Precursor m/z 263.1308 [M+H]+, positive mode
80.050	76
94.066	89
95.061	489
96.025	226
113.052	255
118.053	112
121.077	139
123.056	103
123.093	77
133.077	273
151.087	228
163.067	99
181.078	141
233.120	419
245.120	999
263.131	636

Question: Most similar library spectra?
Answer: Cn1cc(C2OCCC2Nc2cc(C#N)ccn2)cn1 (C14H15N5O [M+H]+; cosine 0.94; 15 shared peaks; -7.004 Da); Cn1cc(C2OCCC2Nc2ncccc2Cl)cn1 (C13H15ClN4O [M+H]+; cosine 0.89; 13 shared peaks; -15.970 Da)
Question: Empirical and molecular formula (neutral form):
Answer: C13H15FN4O
Question: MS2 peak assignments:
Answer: 245.120 C13H14FN4+; 233.120 C12H14FN4+; 181.078 C9H10FN2O+; 163.067 C9H8FN2+; 151.087 C8H11N2O+; 123.056 C6H7N2O+; 113.052 C5H6FN2+; 96.025 C5H3FN+
Question: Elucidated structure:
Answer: Cn1cc(C2OCCC2Nc2ncccc2F)cn1
Question: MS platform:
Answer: Bruker timsTOF Pro 2
Question: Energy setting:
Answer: stepped 20/40/60 eV
Question: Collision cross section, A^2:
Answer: 156.3
